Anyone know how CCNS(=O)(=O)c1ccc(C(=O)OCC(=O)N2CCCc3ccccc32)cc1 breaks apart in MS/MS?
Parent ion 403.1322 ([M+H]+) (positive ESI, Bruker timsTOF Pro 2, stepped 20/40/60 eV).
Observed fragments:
# HIGH [above 30% of base peak]
148.0762 [C9H10NO+]; 212.0383 [C9H10NO3S+]
# MID [5-30%]
105.0338 [C7H5O+]; 121.0289 [C7H5O2+]; 134.0969 [C9H12N+]; 214.0351; 270.0434 [C11H12NO5S+]
# LOW [below 5%]
77.0386 [C6H5+]; 92.0504 [C6H6N+]; 93.0337 [C6H5O+]; 118.0656 [C8H8N+]; 120.0812 [C8H10N+]; 403.1317 [C20H23N2O5S+]
